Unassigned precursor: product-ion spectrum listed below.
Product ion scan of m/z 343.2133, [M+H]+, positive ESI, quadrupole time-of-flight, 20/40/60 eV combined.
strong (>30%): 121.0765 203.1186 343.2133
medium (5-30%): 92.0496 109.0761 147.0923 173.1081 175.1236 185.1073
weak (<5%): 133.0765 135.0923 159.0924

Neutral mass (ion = [M+H]+): 343.2133 - 1.0073 = 342.2060 Da.
Tolerance 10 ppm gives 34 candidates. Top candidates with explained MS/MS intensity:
C19H26N4O2 +1.3 ppm, 100%
C14H27ClN8 +3.8 ppm, 87%
C12H23FN10O +5.8 ppm, 97%
C15H22N10 +9.2 ppm, 75%
The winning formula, C19H26N4O2, shows a +1.3 ppm deviation and RDBE 9.
Breaking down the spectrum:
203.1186 C12H15N2O+, loss of C7H12N2O
175.1236 C11H15N2+, loss of C8H12N2O2
173.1081 C11H13N2+, loss of C8H14N2O2
147.0923 C9H11N2+, loss of C10H16N2O2
121.0765 C7H9N2+, loss of C12H18N2O2
109.0761 C6H9N2+, loss of C13H18N2O2
92.0496 C6H6N+, loss of C13H21N3O2
These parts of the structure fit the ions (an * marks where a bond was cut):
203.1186 *C(=O)C1CCN(c2ccc(C)cn2)CC1
175.1236 *C1CCN(c2ccc(C)cn2)CC1
173.1081 *C1CCN(c2ccc(C)cn2)CC1
109.0761 *N(*)c1ccc(C)cn1
The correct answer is 1-cyclopropyl-4-[1-(5-methylpyridin-2-yl)piperidine-4-carbonyl]piperazin-2-one, C19H26N4O2, SMILES N1(C(=O)C2CCN(c3ccc(C)cn3)CC2)CCN(C2CC2)C(=O)C1.
